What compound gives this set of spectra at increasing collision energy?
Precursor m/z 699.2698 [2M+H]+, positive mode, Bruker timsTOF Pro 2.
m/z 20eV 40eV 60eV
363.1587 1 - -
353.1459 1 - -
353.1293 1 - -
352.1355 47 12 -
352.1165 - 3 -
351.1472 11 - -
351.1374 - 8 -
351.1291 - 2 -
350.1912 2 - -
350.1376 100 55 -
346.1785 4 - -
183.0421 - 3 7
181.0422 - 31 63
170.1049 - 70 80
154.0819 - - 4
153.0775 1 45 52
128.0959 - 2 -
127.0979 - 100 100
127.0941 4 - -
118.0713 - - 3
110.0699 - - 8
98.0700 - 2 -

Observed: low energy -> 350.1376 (C16H21ClN5O2+) base peak; high energy -> 127.0979 (C5H11N4+) base peak.
formula	C16H20ClN5O2
smiles	c1nnc(CNC(=O)NC2CCCOc3cc(Cl)ccc32)n1CC
